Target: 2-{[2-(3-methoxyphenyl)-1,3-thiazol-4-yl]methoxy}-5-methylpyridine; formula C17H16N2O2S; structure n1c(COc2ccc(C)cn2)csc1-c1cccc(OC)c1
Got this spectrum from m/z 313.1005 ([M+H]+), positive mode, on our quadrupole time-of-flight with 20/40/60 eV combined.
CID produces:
30-100% at m/z 204.049 [C11H10NOS+].
5-30% at m/z 134.061 313.101 [C17H17N2O2S+] 70.996 206.046.
CCS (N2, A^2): 172.4
